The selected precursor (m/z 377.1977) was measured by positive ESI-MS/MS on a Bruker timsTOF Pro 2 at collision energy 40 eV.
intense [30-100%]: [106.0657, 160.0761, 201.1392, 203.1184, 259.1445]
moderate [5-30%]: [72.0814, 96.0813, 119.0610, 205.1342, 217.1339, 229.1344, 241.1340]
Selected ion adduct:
[M+H]+
Candidate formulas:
C22H24N4O2 (+1.3 ppm), C19H25FN4O3 (-1.7 ppm), C15H21FN10O (+5.4 ppm); 71 CHNOPSFCl formulas within 10 ppm
Based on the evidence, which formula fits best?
C22H24N4O2
What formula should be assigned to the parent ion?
C22H25N4O2+
In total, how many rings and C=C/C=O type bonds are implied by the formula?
13
What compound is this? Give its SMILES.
c1ccc2ncn(CCC(=O)N(CC)C3CCN(c4ccccc4)C3=O)c2c1
